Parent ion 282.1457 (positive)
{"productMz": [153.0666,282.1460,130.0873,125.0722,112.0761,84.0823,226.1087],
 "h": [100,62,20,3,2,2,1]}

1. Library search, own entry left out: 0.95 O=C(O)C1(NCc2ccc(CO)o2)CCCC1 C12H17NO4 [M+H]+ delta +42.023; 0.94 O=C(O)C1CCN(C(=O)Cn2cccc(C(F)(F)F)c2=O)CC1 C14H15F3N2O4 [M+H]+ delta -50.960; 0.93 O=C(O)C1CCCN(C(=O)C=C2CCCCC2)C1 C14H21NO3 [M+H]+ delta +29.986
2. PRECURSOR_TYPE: [M+H]+
3. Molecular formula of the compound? C13H19N3O4
4. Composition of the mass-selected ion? C13H20N3O4+
5. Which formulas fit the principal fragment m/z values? 153.0666 C7H9N2O2+, 130.0873 C6H12NO2+
6. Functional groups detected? carboxylic acid; amide; pyrrolidine
7. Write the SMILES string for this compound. C(CCC(=O)N1CCC(C)(C(=O)O)C1)c1nc(C)no1
8. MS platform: Bruker timsTOF Pro 2
9. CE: 20 eV
10. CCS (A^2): 164.1
